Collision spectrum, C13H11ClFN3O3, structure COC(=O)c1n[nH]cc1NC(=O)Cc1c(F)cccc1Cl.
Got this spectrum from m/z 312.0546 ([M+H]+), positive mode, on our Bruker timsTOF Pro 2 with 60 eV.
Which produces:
83.0302	21
107.0302	139	C7H4F+
108.0380	53
110.0354	437	C4H4N3O+
116.9907	51
143.0064	999	C7H5ClF+
CCS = 251.1
